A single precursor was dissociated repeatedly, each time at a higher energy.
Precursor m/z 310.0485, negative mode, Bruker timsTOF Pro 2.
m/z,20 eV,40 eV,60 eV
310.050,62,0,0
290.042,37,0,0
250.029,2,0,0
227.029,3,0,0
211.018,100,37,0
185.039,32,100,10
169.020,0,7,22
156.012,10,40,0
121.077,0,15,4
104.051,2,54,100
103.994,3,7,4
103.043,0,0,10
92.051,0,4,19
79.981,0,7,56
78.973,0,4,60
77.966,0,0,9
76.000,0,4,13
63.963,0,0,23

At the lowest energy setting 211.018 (C8H7N2O3S-) is the base peak; at the highest, 104.051 (C7H6N-) is.
Question: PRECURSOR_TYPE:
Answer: [M-H]-
Question: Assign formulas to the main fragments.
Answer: 290.042 C10H10F2N3O3S-, 211.018 C8H7N2O3S-, 185.039 C7H9N2O2S-, 156.012 C6H6NO2S-, 121.077 C7H9N2-, 104.051 C7H6N-, 103.043 C7H5N-, 79.981 H2NO2S-
Question: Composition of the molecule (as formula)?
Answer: C10H12F3N3O3S
Question: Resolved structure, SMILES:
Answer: c1cc(S(N)(=O)=O)ccc1CNC(=O)NCC(F)(F)F
